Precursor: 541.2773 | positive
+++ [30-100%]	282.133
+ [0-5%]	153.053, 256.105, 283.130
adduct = [2M+Na]+
formula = C13H17N5O
fragments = 282.133 C13H17N5NaO+
instrument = Bruker timsTOF Pro 2
collision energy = 40 eV
ccs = 225.1
